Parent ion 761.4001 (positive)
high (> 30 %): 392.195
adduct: [2M+Na]+
formula: C21H27N3O3
instrument: Bruker timsTOF Pro 2
collision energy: stepped 20/40/60 eV
ccs: 282.9
